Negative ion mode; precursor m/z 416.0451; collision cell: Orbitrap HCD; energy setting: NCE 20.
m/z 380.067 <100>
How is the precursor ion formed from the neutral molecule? [M+Cl]-. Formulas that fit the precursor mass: C17H14F3N3O2S (-0.5 ppm), C12H15ClF3N7S (+1.8 ppm), C20H16FN3S2 (-3.3 ppm), C10H11F4N9OS (+3.6 ppm); 79 CHNOPSFCl formulas within 5 ppm. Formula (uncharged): C17H14F3N3O2S. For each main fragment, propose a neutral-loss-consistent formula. 380.067 C17H13F3N3O2S-. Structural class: Azoles / Pyrazoles. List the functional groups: sulfonamide, benzene ring, pyrazole, trifluoromethyl. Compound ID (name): celecoxib. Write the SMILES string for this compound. Cc1ccc(-c2cc(C(F)(F)F)nn2-c2ccc(S(N)(=O)=O)cc2)cc1.
